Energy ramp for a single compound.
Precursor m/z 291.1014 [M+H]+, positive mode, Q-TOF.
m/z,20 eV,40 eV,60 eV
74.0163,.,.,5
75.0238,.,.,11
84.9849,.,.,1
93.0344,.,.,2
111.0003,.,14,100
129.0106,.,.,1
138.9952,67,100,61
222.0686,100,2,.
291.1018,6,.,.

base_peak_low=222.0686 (C12H13ClNO+); base_peak_high=111.0003 (C6H4Cl+)
fragments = 222.0686 C12H13ClNO+, 138.9952 C7H4ClO+, 111.0003 C6H4Cl+, 75.0238 C6H3+
formula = C14H15ClN4O
smiles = Clc1ccccc1C(=O)N1CCCC(n2ccnn2)C1
